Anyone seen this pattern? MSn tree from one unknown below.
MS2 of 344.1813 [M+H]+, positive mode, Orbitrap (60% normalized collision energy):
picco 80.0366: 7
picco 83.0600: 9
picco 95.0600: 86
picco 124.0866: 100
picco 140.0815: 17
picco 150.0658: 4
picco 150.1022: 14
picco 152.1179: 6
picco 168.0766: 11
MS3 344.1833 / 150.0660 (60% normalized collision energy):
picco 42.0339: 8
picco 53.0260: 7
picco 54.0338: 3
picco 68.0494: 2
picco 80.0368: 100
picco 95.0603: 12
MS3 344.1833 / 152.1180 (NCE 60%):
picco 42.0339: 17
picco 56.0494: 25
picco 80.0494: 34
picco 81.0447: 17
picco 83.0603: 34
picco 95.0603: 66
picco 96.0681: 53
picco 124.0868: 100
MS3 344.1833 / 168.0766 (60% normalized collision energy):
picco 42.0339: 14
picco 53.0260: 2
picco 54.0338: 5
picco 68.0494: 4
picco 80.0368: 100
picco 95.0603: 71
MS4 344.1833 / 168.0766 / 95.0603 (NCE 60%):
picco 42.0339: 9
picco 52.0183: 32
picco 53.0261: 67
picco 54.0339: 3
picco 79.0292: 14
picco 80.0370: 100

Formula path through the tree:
C16H22N7O2+, minus C9H14N4O gives C7H8N3O+
C16H22N7O2+, minus C8H8N4O2 gives C8H14N3+
Assigned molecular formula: C16H21N7O2
Identify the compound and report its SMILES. Cc1cc(N2CCC(NC(=O)c3cnc(N(C)C)cn3)C2=O)n(C)n1
